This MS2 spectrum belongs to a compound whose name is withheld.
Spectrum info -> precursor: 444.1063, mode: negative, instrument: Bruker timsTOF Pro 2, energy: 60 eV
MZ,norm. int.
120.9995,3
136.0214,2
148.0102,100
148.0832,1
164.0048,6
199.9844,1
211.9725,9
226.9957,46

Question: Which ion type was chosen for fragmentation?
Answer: [M-H]-
Question: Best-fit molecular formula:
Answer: C21H23N3O4S2
Question: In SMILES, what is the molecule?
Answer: Cc1cccc(C(=O)NC(C(=O)Nc2nc3ccc(S(C)(=O)=O)cc3s2)C(C)C)c1
